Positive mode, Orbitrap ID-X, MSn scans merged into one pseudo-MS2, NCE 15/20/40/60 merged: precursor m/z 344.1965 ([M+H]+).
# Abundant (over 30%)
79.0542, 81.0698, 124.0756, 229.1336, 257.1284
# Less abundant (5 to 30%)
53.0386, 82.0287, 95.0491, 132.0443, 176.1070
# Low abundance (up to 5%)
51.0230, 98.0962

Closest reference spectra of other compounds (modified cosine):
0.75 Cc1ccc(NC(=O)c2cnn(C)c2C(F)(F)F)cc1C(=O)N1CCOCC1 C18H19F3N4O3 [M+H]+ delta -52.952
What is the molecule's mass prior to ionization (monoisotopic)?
343.1896
Candidate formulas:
C17H27F2N3S (-0.4 ppm), C19H25N3O3 (-1.1 ppm), C11H27ClFN7O2 (-1.9 ppm), C12H22FN9O2 (+3.4 ppm), C14H28F3N3OS (-3.8 ppm); 19 CHNOPSFCl formulas within 5 ppm
MolecularFormula:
C19H25N3O3
Which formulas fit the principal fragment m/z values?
257.1284 C15H17N2O2+, 229.1336 C14H17N2O+, 176.1070 C11H14NO+, 132.0443 C8H6NO+, 124.0756 C7H10NO+, 95.0491 C6H7O+, 81.0698 C6H9+, 79.0542 C6H7+
Determine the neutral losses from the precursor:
C4H9NO (morpholine) to 257.1284
Q: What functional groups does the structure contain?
amide, urea, benzene ring, piperidine, morpholine
Propose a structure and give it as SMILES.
O=C(C(NC(=O)N1CCCC2CC21)c1ccccc1)N1CCOCC1
